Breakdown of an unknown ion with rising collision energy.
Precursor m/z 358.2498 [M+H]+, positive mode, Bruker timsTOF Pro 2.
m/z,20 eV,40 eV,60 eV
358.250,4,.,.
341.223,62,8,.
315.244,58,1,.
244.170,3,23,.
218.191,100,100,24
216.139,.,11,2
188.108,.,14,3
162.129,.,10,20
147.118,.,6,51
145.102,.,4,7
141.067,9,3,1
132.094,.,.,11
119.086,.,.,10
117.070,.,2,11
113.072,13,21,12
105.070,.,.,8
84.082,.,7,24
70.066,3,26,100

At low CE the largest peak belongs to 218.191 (C15H24N+); by high CE, 70.066 (C4H8N+) is largest.
Q: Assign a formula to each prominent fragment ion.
341.223 C21H29N2O2+; 315.244 C20H31N2O+; 244.170 C16H22NO+; 218.191 C15H24N+; 216.139 C14H18NO+; 188.108 C12H14NO+; 162.129 C11H16N+; 147.118 C11H15+
Which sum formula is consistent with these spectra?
C21H31N3O2
Molecular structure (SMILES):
CC(C)(C)c1ccc(C2CCN(C(=O)C3CCCN3C(N)=O)CC2)cc1
